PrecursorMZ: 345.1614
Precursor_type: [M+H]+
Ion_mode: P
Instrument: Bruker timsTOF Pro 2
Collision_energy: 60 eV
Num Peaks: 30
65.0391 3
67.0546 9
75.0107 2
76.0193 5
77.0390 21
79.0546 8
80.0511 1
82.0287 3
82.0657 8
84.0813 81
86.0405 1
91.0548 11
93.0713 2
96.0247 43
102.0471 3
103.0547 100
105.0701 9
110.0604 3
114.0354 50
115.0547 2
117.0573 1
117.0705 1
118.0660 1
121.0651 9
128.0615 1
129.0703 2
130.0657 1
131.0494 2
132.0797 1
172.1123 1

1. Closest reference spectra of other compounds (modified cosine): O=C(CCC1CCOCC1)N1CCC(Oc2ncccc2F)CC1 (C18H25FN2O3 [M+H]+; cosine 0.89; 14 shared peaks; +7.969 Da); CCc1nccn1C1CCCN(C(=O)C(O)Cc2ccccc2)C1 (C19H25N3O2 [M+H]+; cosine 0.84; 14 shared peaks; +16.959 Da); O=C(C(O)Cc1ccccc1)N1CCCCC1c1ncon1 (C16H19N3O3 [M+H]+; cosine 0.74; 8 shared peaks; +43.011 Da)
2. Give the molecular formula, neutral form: C19H21FN2O3
3. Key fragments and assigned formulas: 121.0651 C8H9O+; 114.0354 C5H5FNO+; 105.0701 C8H9+; 103.0547 C8H7+; 96.0247 C5H3FN+; 84.0813 C5H10N+; 77.0390 C6H5+; 67.0546 C5H7+
4. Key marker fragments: 84.0813 = tetrahydropyridinium (piperidine type); 77.0390 = phenyl
5. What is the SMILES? O=C(C(O)Cc1ccccc1)N1CCC(Oc2ncccc2F)CC1
